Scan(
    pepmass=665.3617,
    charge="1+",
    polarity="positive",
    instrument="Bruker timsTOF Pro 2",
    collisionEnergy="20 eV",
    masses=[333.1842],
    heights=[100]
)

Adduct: [2M+H]+
Formula: C16H21FN6O
Precursor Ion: C32H43F2N12O2+
